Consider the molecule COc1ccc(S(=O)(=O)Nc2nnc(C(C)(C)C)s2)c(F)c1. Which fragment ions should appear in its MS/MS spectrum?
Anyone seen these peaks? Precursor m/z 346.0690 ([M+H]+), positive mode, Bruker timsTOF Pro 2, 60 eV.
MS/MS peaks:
strong (>30%): 95.030 [C6H4F+] 110.017 113.040 [C6H6FO+] 141.035
medium (5-30%): 75.024 77.039 81.014 [C5H2F+] 82.022 [C5H3F+] 115.021 125.040 [C7H6FO+]
weak (<5%): 74.016 97.046 [C6H6F+]
Collision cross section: 175.1
